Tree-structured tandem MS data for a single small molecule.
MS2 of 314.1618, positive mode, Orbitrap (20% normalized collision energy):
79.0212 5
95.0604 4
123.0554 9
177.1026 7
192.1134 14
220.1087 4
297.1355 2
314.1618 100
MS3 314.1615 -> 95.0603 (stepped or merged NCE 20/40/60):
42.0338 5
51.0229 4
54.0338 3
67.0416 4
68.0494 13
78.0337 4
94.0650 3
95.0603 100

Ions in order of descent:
C16H20N5O2+ -(C11H13N3O2)-> C5H7N2+
ADDUCT: [M+H]+
FORMULA: C16H19N5O2
SMILES: Cc1cc(C(=O)NCc2cccc(N3CCOCC3)n2)cnn1
